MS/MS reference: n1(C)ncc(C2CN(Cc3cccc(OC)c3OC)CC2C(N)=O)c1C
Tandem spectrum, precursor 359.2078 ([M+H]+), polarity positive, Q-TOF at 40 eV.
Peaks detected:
strong (>30%): 136.052
medium (5-30%): 91.055 135.044 151.076
weak (<5%): 121.065 123.081
CCS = 188.4
